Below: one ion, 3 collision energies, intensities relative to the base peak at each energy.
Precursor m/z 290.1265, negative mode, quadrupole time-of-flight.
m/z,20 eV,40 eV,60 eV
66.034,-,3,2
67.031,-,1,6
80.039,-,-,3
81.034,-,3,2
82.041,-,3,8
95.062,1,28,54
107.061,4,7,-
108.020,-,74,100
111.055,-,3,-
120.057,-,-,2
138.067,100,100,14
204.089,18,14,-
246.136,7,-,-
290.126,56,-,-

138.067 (C6H8N3O-) rules the low-energy spectrum, and 108.020 (C4H2N3O-) rules the high-energy one.
Adduct	[M-H]-
Fragments	204.089 C9H10N5O-; 138.067 C6H8N3O-; 108.020 C4H2N3O-; 95.062 C5H7N2-
Formula	C13H17N5O3
Smiles	CCn1cc(C(=O)Nc2ccn(C(C)(C)C(=O)O)n2)cn1
Name	2-[3-(1-ethyl-1H-pyrazole-4-amido)-1H-pyrazol-1-yl]-2-methylpropanoic acid
